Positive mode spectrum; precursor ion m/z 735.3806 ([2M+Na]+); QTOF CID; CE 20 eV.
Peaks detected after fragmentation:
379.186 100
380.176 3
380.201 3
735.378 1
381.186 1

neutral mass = 356.1961
formula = C18H24N6O2
fragments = 379.186 C18H24N6NaO2+
